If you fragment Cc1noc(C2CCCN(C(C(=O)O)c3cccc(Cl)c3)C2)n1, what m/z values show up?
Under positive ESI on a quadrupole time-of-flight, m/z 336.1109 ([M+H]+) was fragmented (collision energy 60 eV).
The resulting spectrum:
| m/z | rel. int. |
|---|---|
| 77.0394 | 999 |
| 80.0503 | 25 |
| 82.0660 | 57 |
| 83.0249 | 47 |
| 84.0813 | 38 |
| 95.0611 | 30 |
| 113.0158 | 365 |
| 125.0156 | 74 |
| 134.0364 | 53 |
| 139.0869 | 81 |
| 141.0106 | 164 |
| 152.0271 | 20 |
Ion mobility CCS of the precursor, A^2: 181.9
